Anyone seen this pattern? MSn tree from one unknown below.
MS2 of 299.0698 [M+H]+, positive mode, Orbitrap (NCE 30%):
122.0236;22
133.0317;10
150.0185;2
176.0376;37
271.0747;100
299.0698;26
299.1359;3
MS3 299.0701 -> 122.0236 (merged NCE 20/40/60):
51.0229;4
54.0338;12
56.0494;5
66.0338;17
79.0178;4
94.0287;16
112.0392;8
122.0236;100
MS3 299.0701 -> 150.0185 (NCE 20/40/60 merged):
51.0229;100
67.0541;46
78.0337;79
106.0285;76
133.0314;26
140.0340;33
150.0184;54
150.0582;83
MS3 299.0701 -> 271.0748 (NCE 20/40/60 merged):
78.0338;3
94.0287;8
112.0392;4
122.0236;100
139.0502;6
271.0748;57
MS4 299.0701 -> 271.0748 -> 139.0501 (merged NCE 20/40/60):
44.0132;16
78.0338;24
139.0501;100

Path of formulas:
C12H15N2O5S+ -(C6H11NO3S)-> C6H4NO2+
C12H15N2O5S+ -(C5H11NO2S)-> C7H4NO3+
C12H15N2O5S+ -(CO)-> C11H15N2O4S+ -(C5H8O2S)-> C6H7N2O2+
Formula	C12H14N2O5S
Smiles	O=C(NC1CCCS(=O)(=O)C1)c1ccc(C(=O)O)nc1
